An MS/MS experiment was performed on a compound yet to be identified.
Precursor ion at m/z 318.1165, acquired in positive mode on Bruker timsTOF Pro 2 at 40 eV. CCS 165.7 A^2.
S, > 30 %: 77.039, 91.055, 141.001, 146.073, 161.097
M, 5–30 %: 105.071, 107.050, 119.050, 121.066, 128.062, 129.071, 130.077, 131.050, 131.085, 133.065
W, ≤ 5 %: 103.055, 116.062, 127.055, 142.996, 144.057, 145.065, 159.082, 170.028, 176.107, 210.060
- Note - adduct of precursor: [M+H]+
- Best-matching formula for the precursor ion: C17H20NO3S+
- For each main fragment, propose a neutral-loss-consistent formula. 161.097 C11H13O+; 141.001 C6H5O2S+; 77.039 C6H5+
- Do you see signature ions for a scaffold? 91.055 = benzyl/tropylium, 77.039 = phenyl
- MolecularFormula: C17H19NO3S
- Unsaturation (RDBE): 9
- Resolved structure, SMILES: C1C(c2ccccc2OC)CCN1S(=O)(=O)c1ccccc1
